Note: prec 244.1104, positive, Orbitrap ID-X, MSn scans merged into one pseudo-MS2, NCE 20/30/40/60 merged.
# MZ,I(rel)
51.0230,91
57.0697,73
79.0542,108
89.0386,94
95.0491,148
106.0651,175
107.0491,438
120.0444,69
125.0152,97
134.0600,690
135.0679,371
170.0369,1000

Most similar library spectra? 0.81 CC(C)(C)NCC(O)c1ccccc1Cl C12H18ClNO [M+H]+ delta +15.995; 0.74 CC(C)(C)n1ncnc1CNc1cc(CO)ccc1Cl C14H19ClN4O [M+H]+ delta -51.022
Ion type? [M+H]+
Possible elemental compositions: C7H15F2N3O4 (+0.3 ppm), C5H18ClN7S (-0.7 ppm), C12H18ClNO2 (+2.1 ppm), C10H17N3O2S (-4.2 ppm); 8 CHNOPSFCl formulas within 5 ppm
State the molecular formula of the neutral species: C12H18ClNO2
What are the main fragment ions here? 170.0369 C8H9ClNO+; 135.0679 C8H9NO+; 134.0600 C8H8NO+; 107.0491 C7H7O+; 106.0651 C7H8N+
Diagnostic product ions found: 125.0152 = chlorobenzyl, 57.0697 = butyl cation
Compound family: Halophenols
Functional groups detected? phenol, alcohol, secondary amine, benzene ring, aryl chloride
Elucidated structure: CC(C)(C)NCC(O)c1ccc(O)cc1Cl
What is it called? Hoku-81
